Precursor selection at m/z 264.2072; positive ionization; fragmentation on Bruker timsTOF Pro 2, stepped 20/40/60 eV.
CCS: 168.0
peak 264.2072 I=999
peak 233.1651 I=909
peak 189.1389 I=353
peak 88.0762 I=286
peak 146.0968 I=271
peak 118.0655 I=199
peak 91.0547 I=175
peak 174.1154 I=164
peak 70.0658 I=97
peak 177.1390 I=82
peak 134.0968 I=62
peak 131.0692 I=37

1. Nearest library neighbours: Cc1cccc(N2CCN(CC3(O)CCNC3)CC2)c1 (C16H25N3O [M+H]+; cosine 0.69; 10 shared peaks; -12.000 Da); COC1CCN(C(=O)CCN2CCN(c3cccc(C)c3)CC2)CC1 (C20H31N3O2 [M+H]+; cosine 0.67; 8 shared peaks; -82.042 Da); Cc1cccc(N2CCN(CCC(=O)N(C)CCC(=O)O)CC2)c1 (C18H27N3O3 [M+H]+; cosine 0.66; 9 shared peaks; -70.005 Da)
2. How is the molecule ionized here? [M+H]+
3. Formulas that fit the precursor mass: C15H25N3O (+0.6 ppm), C13H30NO2P (-5.7 ppm), C14H30ClNO (-6.3 ppm); 5 CHNOPSFCl formulas within 10 ppm
4. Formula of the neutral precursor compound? C15H25N3O
5. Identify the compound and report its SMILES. CNCC(O)CN1CCN(c2cccc(C)c2)CC1
6. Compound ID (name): 1-(methylamino)-3-[4-(3-methylphenyl)piperazin-1-yl]propan-2-ol
